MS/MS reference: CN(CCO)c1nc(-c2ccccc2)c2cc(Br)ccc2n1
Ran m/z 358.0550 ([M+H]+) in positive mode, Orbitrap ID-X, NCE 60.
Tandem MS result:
95.0492 : 525, 220.0874 : 651, 220.9712 : 822,
282.9869 : 371, 299.0178 : 1000, 314.0291 : 536,
324.0134 : 512, 340.0446 : 604
